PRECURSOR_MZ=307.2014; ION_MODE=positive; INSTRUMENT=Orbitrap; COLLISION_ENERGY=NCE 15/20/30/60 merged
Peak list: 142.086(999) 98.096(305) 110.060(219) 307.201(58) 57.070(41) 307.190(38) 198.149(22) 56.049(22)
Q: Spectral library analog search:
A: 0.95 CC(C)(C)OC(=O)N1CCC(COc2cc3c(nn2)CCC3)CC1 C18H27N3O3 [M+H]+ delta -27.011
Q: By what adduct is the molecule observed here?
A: [M+H]+
Q: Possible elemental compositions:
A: C17H26N2O3 (-0.7 ppm), C10H26N8OS (-3.0 ppm), C10H23FN8O2 (+4.3 ppm); 7 CHNOPSFCl formulas within 5 ppm
Q: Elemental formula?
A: C17H26N2O3
Q: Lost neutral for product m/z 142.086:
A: C10H15NO
Q: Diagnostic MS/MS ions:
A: 57.070 = butyl cation
Q: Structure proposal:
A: Cc1cnccc1OCC1CCN(C(=O)OC(C)(C)C)CC1
Q: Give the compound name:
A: tert-butyl 4-{[(3-methylpyridin-4-yl)oxy]methyl}piperidine-1-carboxylate
